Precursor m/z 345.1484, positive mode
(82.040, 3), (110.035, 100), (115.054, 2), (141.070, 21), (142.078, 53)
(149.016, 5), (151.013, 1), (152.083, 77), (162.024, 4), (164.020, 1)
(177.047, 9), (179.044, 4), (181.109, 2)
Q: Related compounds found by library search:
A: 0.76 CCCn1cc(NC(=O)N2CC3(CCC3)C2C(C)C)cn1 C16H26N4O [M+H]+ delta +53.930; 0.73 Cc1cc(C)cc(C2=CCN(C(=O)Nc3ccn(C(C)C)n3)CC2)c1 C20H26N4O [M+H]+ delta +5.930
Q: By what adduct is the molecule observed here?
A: [M+H]+
Q: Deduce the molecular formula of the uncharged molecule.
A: C18H21ClN4O
Q: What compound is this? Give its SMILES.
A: CC(C)n1ccc(NC(=O)N2CC=C(c3cccc(Cl)c3)CC2)n1
Q: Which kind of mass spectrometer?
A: Bruker timsTOF Pro 2
Q: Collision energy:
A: 40 eV
Q: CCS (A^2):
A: 192.7
